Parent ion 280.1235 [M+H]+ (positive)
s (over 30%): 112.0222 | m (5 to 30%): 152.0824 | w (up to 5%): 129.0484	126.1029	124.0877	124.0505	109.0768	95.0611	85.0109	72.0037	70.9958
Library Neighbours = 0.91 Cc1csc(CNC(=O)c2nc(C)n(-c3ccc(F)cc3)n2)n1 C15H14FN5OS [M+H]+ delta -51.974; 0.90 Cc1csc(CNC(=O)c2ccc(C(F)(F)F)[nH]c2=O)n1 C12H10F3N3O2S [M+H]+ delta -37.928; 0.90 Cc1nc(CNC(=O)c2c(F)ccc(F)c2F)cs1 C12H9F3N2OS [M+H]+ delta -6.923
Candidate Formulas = C13H23Cl2NO (+2.0 ppm), C12H17N5OS (+3.0 ppm), C11H21NO5S (+7.8 ppm), C16H19ClFN (-10.0 ppm); 22 CHNOPSFCl formulas within 10 ppm
Formula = C12H17N5OS
Fragments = 152.0824 C7H10N3O+, 112.0222 C5H6NS+
Groups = urea, pyrazole, thiazole
Name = 3-(3-ethyl-1-methyl-1H-pyrazol-4-yl)-1-[(4-methyl-1,3-thiazol-2-yl)methyl]urea
Smiles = CCc1nn(C)cc1NC(=O)NCc1nc(C)cs1
Instrument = Bruker timsTOF Pro 2
Collision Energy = 40 eV
